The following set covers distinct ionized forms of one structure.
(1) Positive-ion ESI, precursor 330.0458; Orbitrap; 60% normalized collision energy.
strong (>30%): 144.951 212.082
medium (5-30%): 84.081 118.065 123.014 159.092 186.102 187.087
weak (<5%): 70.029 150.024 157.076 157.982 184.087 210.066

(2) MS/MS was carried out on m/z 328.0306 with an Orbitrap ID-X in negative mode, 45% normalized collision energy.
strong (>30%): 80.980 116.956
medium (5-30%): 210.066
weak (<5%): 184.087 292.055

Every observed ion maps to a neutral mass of 329.0385 from 330.0458 as [M+H]+; 329.0379 from 328.0306 as [M-H]-.
Q: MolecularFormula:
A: C16H12ClN3OS
Q: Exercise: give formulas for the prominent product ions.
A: from the [M+H]+ precursor, 212.082 C12H10N3O+; 186.102 C11H12N3+; 144.951 C5H2ClOS+
Q: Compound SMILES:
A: Cc1ccc(-c2ncc(NC(=O)c3ccc(Cl)s3)cn2)cc1
